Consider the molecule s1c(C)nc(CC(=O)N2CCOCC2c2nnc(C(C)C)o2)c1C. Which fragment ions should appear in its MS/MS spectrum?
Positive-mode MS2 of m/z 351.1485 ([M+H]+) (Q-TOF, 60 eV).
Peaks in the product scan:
85.0111=100 126.0375=62[C6H8NS+] 86.0606=21[C4H8NO+] 154.0324=15[C7H8NOS+] 113.0714=9[C5H9N2O+]
